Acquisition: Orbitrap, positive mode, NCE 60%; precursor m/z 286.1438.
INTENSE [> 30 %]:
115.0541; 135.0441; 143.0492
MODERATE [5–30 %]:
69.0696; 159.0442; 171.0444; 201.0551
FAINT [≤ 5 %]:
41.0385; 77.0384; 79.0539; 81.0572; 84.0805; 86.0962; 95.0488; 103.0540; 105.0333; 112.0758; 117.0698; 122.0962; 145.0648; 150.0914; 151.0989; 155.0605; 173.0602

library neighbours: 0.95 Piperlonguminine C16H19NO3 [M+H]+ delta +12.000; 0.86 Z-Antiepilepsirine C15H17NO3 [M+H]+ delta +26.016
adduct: [M+H]+
candidate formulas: C17H19NO3 (+0.1 ppm), C7H17F2N7O3 (+1.5 ppm), C10H19N7OS (-2.3 ppm), C12H22F3NOS (-3.1 ppm); 14 CHNOPSFCl formulas within 5 ppm
formula: C17H19NO3
class: Alkaloids and derivatives
groups: amide, benzene ring, piperidine
name: piperine
smiles: O=C(C=CC=Cc1ccc2c(c1)OCO2)N1CCCCC1
main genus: Piper
